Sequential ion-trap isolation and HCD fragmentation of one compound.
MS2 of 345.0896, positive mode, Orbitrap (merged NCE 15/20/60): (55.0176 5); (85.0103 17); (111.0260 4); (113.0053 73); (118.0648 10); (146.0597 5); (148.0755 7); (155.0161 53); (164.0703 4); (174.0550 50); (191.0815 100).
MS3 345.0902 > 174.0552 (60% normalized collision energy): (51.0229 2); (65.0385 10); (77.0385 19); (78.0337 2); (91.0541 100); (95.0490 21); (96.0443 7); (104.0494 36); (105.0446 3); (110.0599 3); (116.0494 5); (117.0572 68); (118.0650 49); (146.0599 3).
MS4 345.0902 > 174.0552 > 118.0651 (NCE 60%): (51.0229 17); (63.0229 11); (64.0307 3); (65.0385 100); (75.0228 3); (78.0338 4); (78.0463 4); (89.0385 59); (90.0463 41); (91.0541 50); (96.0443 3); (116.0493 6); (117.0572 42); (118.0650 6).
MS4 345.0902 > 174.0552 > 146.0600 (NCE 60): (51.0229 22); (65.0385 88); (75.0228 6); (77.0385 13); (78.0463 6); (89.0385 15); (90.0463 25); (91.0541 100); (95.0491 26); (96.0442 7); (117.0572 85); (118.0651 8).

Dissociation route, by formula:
C17H17N2O4S+ -(C7H9NO2S)-> C10H8NO2+ -(C2O2)-> C8H8N+
C17H17N2O4S+ -(C7H9NO2S)-> C10H8NO2+ -(CO)-> C9H8NO+
- PRECURSOR_TYPE: [M+H]+
- Chemical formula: C17H16N2O4S
- Structure, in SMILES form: O=C(O)CC(NC(=O)c1ccc2c(c1)CCC(=O)N2)c1cccs1
